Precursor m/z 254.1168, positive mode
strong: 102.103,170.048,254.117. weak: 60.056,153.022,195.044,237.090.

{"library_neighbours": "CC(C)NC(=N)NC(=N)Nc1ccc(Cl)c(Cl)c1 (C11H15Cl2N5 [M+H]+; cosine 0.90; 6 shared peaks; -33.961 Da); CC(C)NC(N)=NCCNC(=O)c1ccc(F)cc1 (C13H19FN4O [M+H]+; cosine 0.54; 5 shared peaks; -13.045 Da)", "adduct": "[M+H]+", "formula": "C11H16ClN5", "class": "Organic nitrogen compounds > Organonitrogen compounds > Guanidines", "groups": "aniline nitrogen, guanidine, benzene ring, aryl chloride", "smiles": "CC(C)N=C(N)N=C(N)Nc1ccc(Cl)cc1", "name": "chlorguanide", "instrument": "Orbitrap ID-X", "collision_energy": "NCE 20"}
